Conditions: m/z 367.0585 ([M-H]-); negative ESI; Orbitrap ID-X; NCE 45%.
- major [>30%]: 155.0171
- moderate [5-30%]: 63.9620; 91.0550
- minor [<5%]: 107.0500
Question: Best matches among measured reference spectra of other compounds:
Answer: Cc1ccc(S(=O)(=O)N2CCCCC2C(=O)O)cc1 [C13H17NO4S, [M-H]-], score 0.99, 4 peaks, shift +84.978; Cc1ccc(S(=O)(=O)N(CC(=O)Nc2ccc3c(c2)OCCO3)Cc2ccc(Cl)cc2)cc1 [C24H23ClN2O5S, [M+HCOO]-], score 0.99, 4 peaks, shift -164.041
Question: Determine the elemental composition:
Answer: C19H16N2O2S2
Question: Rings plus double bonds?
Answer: 13
Question: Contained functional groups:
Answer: aniline nitrogen; nitrile; sulfonamide; benzene ring; thiophene
Question: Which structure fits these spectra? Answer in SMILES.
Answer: Cc1ccc(S(=O)(=O)Nc2cc(-c3ccc(C#N)s3)ccc2C)cc1
